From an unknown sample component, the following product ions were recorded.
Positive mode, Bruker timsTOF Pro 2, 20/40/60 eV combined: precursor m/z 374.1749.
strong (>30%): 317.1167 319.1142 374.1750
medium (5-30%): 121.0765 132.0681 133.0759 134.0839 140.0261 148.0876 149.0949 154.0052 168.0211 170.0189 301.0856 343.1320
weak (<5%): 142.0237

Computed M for [M+H]+: 374.1749 - 1.0073 = 373.1676
72 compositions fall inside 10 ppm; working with C19H24ClN5O (+1.8 ppm; RDBE 10).
Main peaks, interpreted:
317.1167 C16H18ClN4O+, loss of C3H7N
168.0211 C8H7ClNO+, loss of C11H18N4
148.0876 C8H10N3+, loss of C11H15ClN2O
140.0261 C7H7ClN+, loss of C12H18N4O
121.0765 C7H9N2+, loss of C12H16ClN3O
Substructures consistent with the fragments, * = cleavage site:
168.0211 *C(=O)c1cc(NC)ccc1Cl
140.0261 *c1cc(NC)ccc1Cl
The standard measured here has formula C19H24ClN5O and structure CN1CCN(c2cc(CNC(=O)c3cc(NC)ccc3Cl)ccn2)CC1.
